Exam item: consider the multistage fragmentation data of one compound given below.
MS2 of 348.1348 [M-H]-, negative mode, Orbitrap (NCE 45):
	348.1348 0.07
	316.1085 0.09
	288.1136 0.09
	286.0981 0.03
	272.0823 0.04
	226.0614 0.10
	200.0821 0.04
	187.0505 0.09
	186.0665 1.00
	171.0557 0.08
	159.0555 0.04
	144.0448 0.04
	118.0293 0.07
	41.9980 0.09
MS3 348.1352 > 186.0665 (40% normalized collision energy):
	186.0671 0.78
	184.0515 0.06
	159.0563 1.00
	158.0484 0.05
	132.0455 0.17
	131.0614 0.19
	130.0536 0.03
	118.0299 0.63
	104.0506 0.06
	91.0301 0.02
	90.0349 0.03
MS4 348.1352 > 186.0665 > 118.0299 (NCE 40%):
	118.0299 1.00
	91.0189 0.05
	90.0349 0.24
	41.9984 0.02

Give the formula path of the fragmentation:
C20H18N3O3- -(C10H10O2)-> C10H8N3O-
1. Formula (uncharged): C20H19N3O3
2. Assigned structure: COc1ccccc1CCC(=O)Nc1cnc(-c2cccc(O)c2)nc1
